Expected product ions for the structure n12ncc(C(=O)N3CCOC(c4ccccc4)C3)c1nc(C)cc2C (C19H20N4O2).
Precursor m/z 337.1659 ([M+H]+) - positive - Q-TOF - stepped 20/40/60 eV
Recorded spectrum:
337.1661:5[C19H21N4O2+] 188.1075:11 174.0669:100[C9H8N3O+] 146.0719:5[C8H8N3+] 119.0611:2 106.0656:2[C7H8N+]
